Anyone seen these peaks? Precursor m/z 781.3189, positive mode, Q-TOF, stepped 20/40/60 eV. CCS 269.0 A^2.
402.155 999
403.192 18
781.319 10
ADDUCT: [2M+Na]+
NEUTRAL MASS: 379.1644
FORMULA: C20H21N5O3
